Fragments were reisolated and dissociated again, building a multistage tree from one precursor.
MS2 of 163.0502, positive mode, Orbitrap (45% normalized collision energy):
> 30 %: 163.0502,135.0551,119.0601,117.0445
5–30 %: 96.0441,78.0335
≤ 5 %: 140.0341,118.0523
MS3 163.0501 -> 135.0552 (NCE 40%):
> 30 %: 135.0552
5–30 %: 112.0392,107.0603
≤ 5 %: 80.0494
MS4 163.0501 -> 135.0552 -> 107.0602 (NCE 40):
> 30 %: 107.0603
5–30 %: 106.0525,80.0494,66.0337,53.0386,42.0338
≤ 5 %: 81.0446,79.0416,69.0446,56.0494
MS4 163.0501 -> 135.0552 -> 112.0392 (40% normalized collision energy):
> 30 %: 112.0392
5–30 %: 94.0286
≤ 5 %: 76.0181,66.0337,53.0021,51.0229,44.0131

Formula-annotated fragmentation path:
C8H7N2O2+ -(CO)-> C7H7N2O+ -(CO)-> C6H7N2+
State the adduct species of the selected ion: [M+H]+
Best-fit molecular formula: C8H6N2O2
Compound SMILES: n12ccnc1ccc(C(=O)O)c2
